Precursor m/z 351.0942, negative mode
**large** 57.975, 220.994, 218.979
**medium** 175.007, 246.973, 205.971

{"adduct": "[M-H]-", "neutral_mass": "352.1028", "candidate_formulas": "C14H22ClFN2O3S (-2.5 ppm), C13H19F3N4S2 (+3.3 ppm), C15H20N4O2S2 (-3.7 ppm); 56 CHNOPSFCl formulas within 5 ppm", "formula": "C15H20N4O2S2", "smiles": "CCCCN1CNc2c(C(=O)OCC)sc3nc(SC)nc1c23", "name": "ethyl 5-butyl-7-(methylsulfanyl)-4,5-dihydro-3H-1-thia-3,5,6,8-tetraazaacenaphthylene-2-carboxylate", "instrument": "Orbitrap ID-X", "collision_energy": "NCE 60%"}
